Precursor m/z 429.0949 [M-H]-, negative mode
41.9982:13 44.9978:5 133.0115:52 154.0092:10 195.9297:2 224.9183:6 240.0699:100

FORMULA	C21H22N2O4S2
FRAGMENTS	240.0699 C11H14NO3S-, 154.0092 C7H6O2S-, 133.0115 C8H5S-, 41.9982 CNO-
DIAGNOSTIC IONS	41.9982 = cyanate
SMILES	O=C(NCCc1ccc(S(=O)(=O)N2CCOCC2)cc1)c1cc2ccccc2s1
INSTRUMENT	Orbitrap ID-X
COLLISION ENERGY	NCE 30
